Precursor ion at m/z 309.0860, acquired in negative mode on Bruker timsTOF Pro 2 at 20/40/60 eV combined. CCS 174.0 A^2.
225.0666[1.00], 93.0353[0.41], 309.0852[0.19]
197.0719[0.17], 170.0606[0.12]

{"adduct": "[M-H]-", "formula": "C15H13F3N2O2", "fragments": "225.0666 C13H9N2O2-, 197.0719 C12H9N2O-, 170.0606 C11H8NO-", "smiles": "O=C(CC(F)(F)F)NCc1ccc(Oc2ccccc2)nc1", "name": "3,3,3-trifluoro-N-[(6-phenoxypyridin-3-yl)methyl]propanamide"}
